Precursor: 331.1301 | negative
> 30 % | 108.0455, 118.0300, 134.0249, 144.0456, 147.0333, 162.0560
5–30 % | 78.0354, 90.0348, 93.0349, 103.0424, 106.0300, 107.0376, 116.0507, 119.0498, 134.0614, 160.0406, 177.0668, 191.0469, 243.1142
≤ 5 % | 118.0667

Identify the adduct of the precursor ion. [M-H]-. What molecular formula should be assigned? C17H20N2O5. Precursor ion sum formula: C17H19N2O5-. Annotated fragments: 162.0560 C9H8NO2-; 147.0333 C8H5NO2-; 134.0249 C7H4NO2-; 118.0300 C7H4NO-; 108.0455 C6H6NO-. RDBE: 9. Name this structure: 3-methyl-1-(2-methyl-3-oxo-3,4-dihydro-2H-1,4-benzoxazine-8-carbonyl)piperidine-3-carboxylic acid. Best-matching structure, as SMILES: CC1Oc2c(cccc2C(=O)N2CCCC(C)(C(=O)O)C2)NC1=O. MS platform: Bruker timsTOF Pro 2. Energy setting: 60 eV. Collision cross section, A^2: 173.8.
